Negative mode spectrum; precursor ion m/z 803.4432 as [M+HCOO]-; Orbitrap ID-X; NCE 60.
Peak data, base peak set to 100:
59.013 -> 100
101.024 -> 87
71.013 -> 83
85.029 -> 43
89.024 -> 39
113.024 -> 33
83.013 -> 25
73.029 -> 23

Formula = C39H66O14
Groups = alcohol; glycoside; steroid-type tetracycle
Name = Anemarrhenasaponin I
Smiles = C12CCC3C(CCC4(C)C3C(O)C3OC(O)(CCC(C)C)C(C)C34)C1(C)CCC(OC1OC(CO)C(O)C(O)C1OC1OC(CO)C(O)C(O)C1O)C2
